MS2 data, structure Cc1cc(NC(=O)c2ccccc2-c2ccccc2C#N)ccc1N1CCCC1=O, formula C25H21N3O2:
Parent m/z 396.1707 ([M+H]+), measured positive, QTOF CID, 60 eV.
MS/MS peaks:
- +++ (30-100%): 178.066 [C13H8N+]; 151.055 [C12H7+]
- ++ (5-30%): 206.060 [C14H8NO+]; 177.058 [C13H7N+]
- + (0-5%): 176.050 [C13H6N+]
CCS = 187.6
